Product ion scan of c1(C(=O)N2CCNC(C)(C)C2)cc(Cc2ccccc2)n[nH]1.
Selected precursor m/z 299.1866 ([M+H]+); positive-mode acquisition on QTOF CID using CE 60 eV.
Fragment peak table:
77.0396, Intensität 0.02 = C6H5+; 78.0345, Intensität 0.25 = C5H4N+; 79.0189, Intensität 0.47 = C5H3O+; 91.0550, Intensität 0.16 = C7H7+; 106.0406, Intensität 0.71 = C5H4N3+; 107.0247, Intensität 0.05 = C5H3N2O+; 116.0501, Intensität 0.02; 127.0553, Intensität 0.04
128.0623, Intensität 0.11; 130.0655, Intensität 0.03; 155.0622, Intensität 0.02 = C10H7N2+; 184.0874, Intensität 1.00 = C11H10N3+
Ion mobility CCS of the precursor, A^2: 179.6
